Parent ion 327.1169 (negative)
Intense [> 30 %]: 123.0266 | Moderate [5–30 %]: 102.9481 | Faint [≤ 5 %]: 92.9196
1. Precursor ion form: [M-H]-
2. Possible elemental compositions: C18H20N2O2S (-1.1 ppm), C20H21ClO2 (+3.6 ppm), C15H21FN2O3S (-4.6 ppm); 28 CHNOPSFCl formulas within 5 ppm
3. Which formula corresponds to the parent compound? C18H20N2O2S
4. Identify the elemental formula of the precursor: C18H19N2O2S-
5. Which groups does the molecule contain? amide, methoxy, thioether, benzene ring
6. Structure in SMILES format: COc1cc(C=NNC(=O)CSc2ccccc2C)ccc1C
7. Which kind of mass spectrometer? Orbitrap ID-X
8. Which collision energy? NCE 60%
